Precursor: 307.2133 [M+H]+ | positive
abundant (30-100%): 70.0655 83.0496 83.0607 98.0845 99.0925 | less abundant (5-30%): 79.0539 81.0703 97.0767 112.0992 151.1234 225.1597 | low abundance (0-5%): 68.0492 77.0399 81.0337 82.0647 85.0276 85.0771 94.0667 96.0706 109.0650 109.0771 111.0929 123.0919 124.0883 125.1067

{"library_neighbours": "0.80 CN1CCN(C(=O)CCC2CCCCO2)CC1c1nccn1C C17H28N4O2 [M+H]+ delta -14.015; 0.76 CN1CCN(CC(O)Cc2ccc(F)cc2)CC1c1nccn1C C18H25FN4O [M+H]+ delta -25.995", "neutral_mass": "306.2056", "formula": "C16H26N4O2", "fragments": "99.0925 C5H11N2+, 98.0845 C5H10N2+, 83.0607 C4H7N2+, 83.0496 C5H7O+, 70.0655 C4H8N+", "groups": "amide; tertiary amine; piperazine; imidazole", "smiles": "CN1CCN(C(=O)CCC2CCOC2)CC1c1nccn1C", "name": "1-[4-methyl-3-(1-methyl-1H-imidazol-2-yl)piperazin-1-yl]-3-(oxolan-3-yl)propan-1-one", "instrument": "Bruker timsTOF Pro 2", "collision_energy": "60 eV", "ccs": "168.7"}
